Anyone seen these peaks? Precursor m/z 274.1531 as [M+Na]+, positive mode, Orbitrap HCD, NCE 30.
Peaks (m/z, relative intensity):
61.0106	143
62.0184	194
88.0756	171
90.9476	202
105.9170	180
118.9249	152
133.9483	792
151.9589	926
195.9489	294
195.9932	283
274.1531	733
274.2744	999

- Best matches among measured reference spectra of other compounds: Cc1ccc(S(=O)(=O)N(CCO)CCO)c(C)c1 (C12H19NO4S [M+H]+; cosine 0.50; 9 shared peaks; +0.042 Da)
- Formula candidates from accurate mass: C13H21N3O2 (+2.0 ppm), C10H22FN3O3 (-2.6 ppm), C11H26NO3P (-4.6 ppm)
- Best-fit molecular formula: C13H21N3O2
